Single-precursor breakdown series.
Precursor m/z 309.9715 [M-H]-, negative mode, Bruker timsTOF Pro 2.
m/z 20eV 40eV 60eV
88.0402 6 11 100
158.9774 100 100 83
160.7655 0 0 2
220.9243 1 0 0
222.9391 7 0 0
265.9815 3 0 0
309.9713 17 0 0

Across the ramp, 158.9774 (C7H5Cl2-) is the base peak at the low end and 88.0402 (C3H6NO2-) at the high end.
{"fragments": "158.9774 C7H5Cl2-, 88.0402 C3H6NO2-", "formula": "C10H11Cl2NO4S", "smiles": "CN(CC(=O)O)S(=O)(=O)Cc1c(Cl)cccc1Cl", "name": "2-[N-methyl(2,6-dichlorophenyl)methanesulfonamido]acetic acid"}
